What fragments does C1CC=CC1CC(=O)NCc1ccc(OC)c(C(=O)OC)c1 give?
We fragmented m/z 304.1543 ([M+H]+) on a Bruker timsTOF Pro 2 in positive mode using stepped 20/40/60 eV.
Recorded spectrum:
304.155: 7 (C17H22NO4+); 272.129: 9 (C16H18NO3+); 179.071: 100 (C10H11O3+); 149.060: 12 (C9H9O2+); 133.029: 21 (C8H5O2+); 119.050: 5 (C8H7O+); 106.042: 4 (C7H6O+); 105.034: 9 (C7H5O+); 91.055: 9 (C7H7+); 77.039: 7 (C6H5+).
Ion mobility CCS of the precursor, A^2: 175.3
